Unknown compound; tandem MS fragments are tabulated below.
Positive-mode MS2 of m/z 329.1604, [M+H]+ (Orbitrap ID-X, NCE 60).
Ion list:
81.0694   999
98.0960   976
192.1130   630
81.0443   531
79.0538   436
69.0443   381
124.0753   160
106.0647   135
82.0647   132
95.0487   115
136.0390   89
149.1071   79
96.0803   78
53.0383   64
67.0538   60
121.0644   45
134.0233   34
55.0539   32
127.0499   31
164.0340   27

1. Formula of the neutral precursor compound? C17H20N4O3
2. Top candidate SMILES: O=C(Nc1ccc2c(c1)OCO2)N1CCC(Cn2cccn2)CC1
